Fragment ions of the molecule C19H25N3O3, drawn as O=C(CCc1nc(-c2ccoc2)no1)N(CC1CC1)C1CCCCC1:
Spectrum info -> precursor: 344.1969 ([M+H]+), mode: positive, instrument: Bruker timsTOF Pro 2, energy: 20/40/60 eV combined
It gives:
STRONG [> 30 %]	100.0399, 262.1195, 344.1971
MEDIUM [5–30 %]	154.0869, 163.0512, 182.1184, 191.0457, 290.1509
